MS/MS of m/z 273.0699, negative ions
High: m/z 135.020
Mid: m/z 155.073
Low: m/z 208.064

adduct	[M-H]-
formula	C14H14N2O2S
rdbe	9
groups	amide; thioether; benzene ring; pyridine
smiles	CSCc1cccc(C(=O)Nc2ncccc2O)c1
instrument	Bruker timsTOF Pro 2
collision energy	60 eV
ccs	166.7
